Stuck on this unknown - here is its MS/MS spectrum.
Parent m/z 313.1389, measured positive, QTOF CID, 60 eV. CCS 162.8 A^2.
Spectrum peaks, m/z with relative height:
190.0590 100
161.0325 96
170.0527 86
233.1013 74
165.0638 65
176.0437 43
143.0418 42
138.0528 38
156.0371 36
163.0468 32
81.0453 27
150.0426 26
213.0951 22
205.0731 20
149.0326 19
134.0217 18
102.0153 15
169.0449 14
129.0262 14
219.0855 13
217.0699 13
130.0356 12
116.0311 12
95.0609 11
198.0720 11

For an [M+H]+ ion, the uncharged species has mass 313.1389 - 1.0073 = 312.1316 Da.
Candidates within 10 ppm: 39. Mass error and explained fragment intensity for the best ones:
C14H20N2O6 -1.6 ppm, 85%
C10H16F4N6O -1.8 ppm, 75%
C13H15F3N6 +1.9 ppm, 88%
Alternative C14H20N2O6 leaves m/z 213.0951 unexplained; C13H15F3N6 annotates it as C9H11F2N4+.
Selected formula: C13H15F3N6 (error +1.9 ppm, RDBE 8).
Peak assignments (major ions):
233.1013 C9H12F3N4+, loss of C4H4N2
190.0590 C7H7F3N3+, loss of C6H9N3
176.0437 C6H5F3N3+, loss of C7H11N3
170.0527 C7H6F2N3+, loss of C6H10FN3
161.0325 C6H4F3N2+, loss of C7H12N4
Explained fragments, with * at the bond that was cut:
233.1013 *CN(C)c1nc(N(C)C)cc(C(F)(F)F)n1
190.0590 *c1nc(N(C)C)cc(C(F)(F)F)n1
We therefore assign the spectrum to CN(C)c1cc(C(F)(F)F)nc(N(C)Cc2ncccn2)n1, a compound of formula C13H15F3N6.
